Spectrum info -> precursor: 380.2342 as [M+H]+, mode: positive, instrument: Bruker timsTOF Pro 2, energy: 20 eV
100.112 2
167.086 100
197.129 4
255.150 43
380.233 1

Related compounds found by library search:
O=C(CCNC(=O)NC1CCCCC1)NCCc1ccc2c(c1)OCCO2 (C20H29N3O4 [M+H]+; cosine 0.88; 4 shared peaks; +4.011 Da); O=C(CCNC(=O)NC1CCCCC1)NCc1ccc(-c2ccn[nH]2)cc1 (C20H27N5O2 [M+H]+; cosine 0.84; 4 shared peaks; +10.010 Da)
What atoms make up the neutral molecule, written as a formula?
C23H29N3O2
Identify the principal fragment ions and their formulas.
255.150 C16H19N2O+, 197.129 C10H17N2O2+, 167.086 C13H11+
Structure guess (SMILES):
O=C(CCNC(=O)NC1CCCCC1)NC(c1ccccc1)c1ccccc1
